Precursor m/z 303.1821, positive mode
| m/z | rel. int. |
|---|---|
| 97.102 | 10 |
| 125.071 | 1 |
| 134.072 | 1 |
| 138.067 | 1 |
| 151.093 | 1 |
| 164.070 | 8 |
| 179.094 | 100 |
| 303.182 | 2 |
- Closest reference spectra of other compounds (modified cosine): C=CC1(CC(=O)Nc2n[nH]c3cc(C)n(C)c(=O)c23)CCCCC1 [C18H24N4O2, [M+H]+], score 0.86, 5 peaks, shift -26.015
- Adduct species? [M+H]+
- What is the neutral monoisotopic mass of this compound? 302.1743
- Identify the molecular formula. C16H22N4O2
- Canonical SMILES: Cc1cc2[nH]nc(NC(=O)C(C)C3CCCC3)c2c(=O)n1C
- Which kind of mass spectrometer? Bruker timsTOF Pro 2
- Energy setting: stepped 20/40/60 eV
- Collision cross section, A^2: 175.0
